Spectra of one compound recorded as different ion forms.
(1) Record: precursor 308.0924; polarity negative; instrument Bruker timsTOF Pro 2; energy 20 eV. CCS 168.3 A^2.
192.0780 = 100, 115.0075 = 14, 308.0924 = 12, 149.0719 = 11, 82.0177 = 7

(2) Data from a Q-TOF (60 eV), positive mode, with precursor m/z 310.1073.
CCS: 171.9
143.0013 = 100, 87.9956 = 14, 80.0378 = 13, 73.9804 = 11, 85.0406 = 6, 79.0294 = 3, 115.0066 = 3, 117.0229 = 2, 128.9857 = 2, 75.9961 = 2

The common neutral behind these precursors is 309.0997 from 308.0924 as [M-H]-, 309.1000 from 310.1073 as [M+H]+.
Formula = C13H16ClN5O2
Fragments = from the [M+H]+ precursor, 143.0013 C5H4ClN2O+, 85.0406 C3H5N2O+, 80.0378 C4H4N2+
Name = 4-chloro-1-methyl-N-[(1S,2R)-2-(1H-pyrazol-4-yloxy)cyclopentyl]-1H-pyrazole-5-carboxamide
Smiles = Cn1ncc(Cl)c1C(=O)NC1CCCC1Oc1cn[nH]c1
